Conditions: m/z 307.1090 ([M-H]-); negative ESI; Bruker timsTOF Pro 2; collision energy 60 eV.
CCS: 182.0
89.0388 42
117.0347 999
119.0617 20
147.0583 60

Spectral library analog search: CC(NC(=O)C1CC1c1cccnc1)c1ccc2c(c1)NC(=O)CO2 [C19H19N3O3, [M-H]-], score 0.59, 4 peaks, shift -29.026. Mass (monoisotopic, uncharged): 308.1161. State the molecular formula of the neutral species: C18H16N2O3. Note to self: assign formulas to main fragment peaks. 147.0583 C8H7N2O-, 117.0347 C8H5O-, 89.0388 C7H5-. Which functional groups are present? amide, benzene ring, furan. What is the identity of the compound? N-(4-acetamido-3-methylphenyl)-1-benzofuran-2-carboxamide. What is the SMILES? CC(=O)Nc1ccc(NC(=O)c2cc3ccccc3o2)cc1C.
